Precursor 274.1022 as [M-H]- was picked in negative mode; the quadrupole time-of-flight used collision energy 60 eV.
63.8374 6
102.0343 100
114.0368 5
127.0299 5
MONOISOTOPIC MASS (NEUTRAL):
275.1092
Formula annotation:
C14H17N3OS
Please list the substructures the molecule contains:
nitrile, urea, thioether, benzene ring
In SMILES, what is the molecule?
N#Cc1cccc(CNC(=O)NC2CCCSC2)c1
Compound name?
3-[(3-cyanophenyl)methyl]-1-(thian-3-yl)urea
